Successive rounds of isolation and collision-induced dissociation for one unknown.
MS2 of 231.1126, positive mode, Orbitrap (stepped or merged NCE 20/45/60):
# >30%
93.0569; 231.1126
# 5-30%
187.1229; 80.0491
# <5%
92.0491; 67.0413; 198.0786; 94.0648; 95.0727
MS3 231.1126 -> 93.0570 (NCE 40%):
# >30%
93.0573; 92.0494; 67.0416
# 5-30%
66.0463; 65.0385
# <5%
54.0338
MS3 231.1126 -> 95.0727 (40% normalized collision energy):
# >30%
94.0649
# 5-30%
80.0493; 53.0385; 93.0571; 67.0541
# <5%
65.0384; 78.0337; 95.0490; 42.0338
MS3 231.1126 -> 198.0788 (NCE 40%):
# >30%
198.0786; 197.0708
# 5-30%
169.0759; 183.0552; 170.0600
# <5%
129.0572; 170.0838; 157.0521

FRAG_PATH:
C13H15N2O2+ -(C7H8NO2)-> C6H7N+
C13H15N2O2+ -(C7H6NO2)-> C6H9N+
C13H15N2O2+ -(CH5O)-> C12H10N2O+
1. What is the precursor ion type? [M+H]+
2. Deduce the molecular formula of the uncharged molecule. C13H14N2O2
3. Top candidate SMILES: Cc1cc(C(=O)O)c(C)n1Cc1ccncc1
